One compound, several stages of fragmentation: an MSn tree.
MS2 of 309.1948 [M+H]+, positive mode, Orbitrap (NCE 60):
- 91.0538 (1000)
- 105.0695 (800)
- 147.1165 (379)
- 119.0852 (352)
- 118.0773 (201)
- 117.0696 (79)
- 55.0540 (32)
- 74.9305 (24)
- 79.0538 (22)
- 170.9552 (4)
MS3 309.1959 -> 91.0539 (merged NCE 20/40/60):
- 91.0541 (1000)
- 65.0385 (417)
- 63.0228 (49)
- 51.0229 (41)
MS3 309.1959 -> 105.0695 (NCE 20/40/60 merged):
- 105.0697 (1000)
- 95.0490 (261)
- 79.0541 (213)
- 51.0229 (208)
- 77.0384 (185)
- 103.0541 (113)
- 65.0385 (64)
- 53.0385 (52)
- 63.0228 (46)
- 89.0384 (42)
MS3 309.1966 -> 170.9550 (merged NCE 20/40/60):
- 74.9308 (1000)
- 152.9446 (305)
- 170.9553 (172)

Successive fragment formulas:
C20H25N2O+ -(C13H18N2O)-> C7H7+
C20H25N2O+ -(C12H16N2O)-> C8H9+
Based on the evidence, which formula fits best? C20H24N2O
Compound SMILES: CCC(C)c1ccc(Cn2c(C(C)O)nc3ccccc32)cc1
